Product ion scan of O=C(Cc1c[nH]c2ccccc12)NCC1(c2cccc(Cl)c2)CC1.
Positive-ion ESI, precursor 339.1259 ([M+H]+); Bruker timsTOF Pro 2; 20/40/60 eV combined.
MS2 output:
77.0393;2 102.0470;2 103.0547;4 115.0548;4 125.0158;8 128.0625;3 129.0702;9 130.0669;100 137.0158;4 165.0470;7 175.0872;3 182.0736;29 294.1045;2 339.1261;5
Ion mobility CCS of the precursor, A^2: 179.6
